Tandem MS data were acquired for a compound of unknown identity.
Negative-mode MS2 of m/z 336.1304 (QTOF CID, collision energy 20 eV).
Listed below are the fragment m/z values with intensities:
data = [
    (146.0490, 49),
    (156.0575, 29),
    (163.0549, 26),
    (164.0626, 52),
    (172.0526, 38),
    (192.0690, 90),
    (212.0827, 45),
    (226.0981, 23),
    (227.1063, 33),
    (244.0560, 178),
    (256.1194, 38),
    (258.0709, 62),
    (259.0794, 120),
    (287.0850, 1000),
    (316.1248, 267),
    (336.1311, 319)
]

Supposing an [M-H]- ion, M works out to 336.1304 + 1.0073 = 337.1377 Da.
Of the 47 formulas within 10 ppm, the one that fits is C15H20FN5OS (+1.2 ppm, RDBE 8).
Interpretation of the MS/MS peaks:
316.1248 C15H18N5OS-, loss of hydrogen fluoride (FH)
287.0850 C13H13N5OS-, loss of C2H6F
256.1194 C13H14N5O-, loss of C2H5FS
192.0690 C8H7FN5-, loss of C7H12OS
Proposed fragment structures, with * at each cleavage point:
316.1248 *c1ccc(-n2nnnc2C)cc1NC(=O)C(SCC)C(C)C
287.0850 *SC(C(=O)Nc1cc(-n2nnnc2C)ccc1*)C(C)C
256.1194 *c1ccc(-n2nnnc2C)cc1NC(=O)C(*)C(C)C
192.0690 *Nc1cc(-n2nnnc2C)ccc1F
Final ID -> CCSC(C(=O)Nc1cc(-n2nnnc2C)ccc1F)C(C)C | C15H20FN5OS
